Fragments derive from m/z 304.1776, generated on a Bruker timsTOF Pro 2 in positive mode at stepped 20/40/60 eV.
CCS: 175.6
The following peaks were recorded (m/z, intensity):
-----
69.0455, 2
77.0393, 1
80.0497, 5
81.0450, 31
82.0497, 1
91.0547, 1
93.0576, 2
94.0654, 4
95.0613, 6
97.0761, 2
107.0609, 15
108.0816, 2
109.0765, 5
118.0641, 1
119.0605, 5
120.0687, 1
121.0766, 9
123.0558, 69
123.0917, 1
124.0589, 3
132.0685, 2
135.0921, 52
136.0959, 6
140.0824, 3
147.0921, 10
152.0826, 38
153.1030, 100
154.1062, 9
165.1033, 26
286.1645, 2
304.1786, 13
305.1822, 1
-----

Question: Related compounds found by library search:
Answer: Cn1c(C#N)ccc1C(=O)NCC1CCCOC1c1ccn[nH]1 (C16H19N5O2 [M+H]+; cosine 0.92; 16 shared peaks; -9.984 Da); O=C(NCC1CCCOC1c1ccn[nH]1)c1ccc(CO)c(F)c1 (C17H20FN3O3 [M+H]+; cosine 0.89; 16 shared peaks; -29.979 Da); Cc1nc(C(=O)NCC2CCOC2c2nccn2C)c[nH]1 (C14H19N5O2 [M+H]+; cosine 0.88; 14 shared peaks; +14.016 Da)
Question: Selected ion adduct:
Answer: [M+H]+
Question: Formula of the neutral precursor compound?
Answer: C15H21N5O2
Question: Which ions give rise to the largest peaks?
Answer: 153.1030 C8H13N2O+, 135.0921 C8H11N2+, 123.0558 C6H7N2O+
Question: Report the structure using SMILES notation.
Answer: Cc1cc(C(=O)NCC2CCCOC2c2ccn[nH]2)n(C)n1
Question: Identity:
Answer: 1,3-dimethyl-N-{[(2R,3S)-2-(1H-pyrazol-5-yl)oxan-3-yl]methyl}-1H-pyrazole-5-carboxamide
